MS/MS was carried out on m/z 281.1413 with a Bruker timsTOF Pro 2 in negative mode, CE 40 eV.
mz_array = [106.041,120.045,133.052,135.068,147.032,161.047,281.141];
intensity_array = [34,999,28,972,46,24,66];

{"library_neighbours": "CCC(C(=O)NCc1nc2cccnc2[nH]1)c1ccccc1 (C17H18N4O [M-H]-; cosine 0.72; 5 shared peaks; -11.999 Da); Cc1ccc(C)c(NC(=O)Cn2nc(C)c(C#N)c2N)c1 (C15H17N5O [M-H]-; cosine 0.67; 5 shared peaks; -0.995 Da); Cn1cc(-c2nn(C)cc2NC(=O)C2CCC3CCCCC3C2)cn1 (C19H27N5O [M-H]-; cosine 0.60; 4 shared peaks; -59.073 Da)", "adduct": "[M-H]-", "formula": "C16H18N4O", "rdbe": "10", "smiles": "Cc1ccc(CC(=O)Nc2c(C#N)c(C)nn2C)cc1C"}
